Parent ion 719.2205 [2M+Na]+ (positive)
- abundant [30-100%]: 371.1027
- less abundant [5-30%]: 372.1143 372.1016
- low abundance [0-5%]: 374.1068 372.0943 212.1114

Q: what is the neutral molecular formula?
C17H20N2O4S
Can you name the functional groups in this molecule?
amide, sulfonamide, benzene ring, furan
Connectivity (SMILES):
Cc1occc1C(=O)N1CCCc2ccc(S(=O)(=O)N(C)C)cc21
MS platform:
Bruker timsTOF Pro 2
Which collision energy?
60 eV
CCS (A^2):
254.5
